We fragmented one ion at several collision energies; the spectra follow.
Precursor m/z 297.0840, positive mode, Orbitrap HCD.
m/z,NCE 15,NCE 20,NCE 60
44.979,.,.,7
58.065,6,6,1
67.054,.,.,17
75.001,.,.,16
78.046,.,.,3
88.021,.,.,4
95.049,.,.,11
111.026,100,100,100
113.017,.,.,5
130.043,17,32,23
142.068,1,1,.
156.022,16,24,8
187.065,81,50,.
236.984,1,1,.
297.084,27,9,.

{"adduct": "[M+H]+", "fragments": "187.065 C6H11N4OS+; 156.022 C5H6N3OS+; 130.043 C4H8N3S+; 111.026 C6H7S+", "formula": "C12H16N4OS2", "smiles": "CCc1nnc(NC(=O)N(C)C(C)c2cccs2)s1"}
